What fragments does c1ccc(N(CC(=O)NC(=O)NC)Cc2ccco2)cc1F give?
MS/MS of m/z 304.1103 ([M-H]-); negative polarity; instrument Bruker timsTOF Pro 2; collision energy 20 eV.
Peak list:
[69.0354 0.06]
[96.0457 0.06]
[110.0420 0.02]
[136.0407 0.04]
[167.0623 0.03]
[204.0828 0.03]
[230.0629 0.02]
[247.0890 1.00]
[304.1094 0.13]
